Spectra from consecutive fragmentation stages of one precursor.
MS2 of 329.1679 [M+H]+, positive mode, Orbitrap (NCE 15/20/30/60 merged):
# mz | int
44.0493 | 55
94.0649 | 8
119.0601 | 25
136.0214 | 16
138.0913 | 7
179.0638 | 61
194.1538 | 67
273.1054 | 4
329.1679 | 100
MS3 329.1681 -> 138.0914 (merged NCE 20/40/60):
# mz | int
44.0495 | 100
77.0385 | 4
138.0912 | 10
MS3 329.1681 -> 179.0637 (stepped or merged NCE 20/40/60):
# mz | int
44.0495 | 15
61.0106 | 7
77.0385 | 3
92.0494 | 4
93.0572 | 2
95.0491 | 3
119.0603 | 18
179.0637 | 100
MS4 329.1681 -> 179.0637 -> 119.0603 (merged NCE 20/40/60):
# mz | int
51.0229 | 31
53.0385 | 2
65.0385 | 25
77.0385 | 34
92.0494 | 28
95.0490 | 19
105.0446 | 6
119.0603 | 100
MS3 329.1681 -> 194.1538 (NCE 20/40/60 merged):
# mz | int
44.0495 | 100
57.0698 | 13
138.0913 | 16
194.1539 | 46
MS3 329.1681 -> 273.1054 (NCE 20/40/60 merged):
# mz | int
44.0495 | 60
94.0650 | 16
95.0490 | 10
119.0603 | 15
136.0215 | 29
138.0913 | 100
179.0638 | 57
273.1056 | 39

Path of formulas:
C19H25N2OS+ -(C11H13NS)-> C8H12NO+
C19H25N2OS+ -(C10H14O)-> C9H11N2S+ -(C2H4S)-> C7H7N2+
C19H25N2OS+ -(C7H5NS)-> C12H20NO+
C19H25N2OS+ -(C4H8)-> C15H17N2OS+
Formula: C19H24N2OS
Smiles: CC(C)(C)c1ccc(OCCNC(=S)Nc2ccccc2)cc1
